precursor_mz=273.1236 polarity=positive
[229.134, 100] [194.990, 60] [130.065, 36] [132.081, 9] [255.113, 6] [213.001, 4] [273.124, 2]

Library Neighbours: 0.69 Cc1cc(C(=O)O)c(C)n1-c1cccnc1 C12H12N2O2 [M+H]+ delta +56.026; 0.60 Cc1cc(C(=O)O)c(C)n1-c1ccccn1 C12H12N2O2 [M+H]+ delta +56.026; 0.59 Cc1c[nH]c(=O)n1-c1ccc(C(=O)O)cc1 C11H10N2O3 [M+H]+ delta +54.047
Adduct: [M+H]+
Neutral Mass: 272.1161
Candidate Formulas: C15H16N2O3 (+0.8 ppm), C9H22Cl2N4O (-2.7 ppm), C12H20ClF3O (+3.1 ppm); 13 CHNOPSFCl formulas within 5 ppm
Formula: C15H16N2O3
Fragments: 255.113 C15H15N2O2+; 229.134 C14H17N2O+; 132.081 C9H10N+; 130.065 C9H8N+
Diagnostic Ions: 130.065 = indolylmethyl (quinolinium)
Groups: carboxylic acid; amide; benzene ring; indole; pyrrolidine
Smiles: O=C(O)c1cn(CC(=O)N2CCCC2)c2ccccc12
Instrument: Orbitrap ID-X
Collision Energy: NCE 15
